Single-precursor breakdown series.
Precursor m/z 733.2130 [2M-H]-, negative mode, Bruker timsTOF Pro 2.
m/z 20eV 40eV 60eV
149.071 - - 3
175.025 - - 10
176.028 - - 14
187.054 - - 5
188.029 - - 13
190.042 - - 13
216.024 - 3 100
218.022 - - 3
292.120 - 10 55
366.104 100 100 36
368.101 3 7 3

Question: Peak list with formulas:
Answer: 216.024 C10H6N3OS-
Question: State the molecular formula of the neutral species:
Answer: C18H17N5O2S
Question: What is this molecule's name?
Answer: N-(4-acetamidophenyl)-2-[(5-phenyl-4H-1,2,4-triazol-3-yl)sulfanyl]acetamide
Question: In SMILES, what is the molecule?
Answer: CC(=O)Nc1ccc(NC(=O)CSc2nnc(-c3ccccc3)[nH]2)cc1
